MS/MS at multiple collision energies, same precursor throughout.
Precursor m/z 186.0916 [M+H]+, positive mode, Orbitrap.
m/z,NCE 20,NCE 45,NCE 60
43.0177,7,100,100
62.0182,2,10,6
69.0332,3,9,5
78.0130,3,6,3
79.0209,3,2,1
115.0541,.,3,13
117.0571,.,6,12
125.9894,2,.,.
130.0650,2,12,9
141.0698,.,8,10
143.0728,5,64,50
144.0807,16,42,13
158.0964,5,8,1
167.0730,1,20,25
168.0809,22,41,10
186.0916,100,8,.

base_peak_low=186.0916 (C12H12NO+); base_peak_high=43.0177 (C2H3O+)
formula: C12H11NO
smiles: CC(=O)C=Cc1c[nH]c2ccccc12
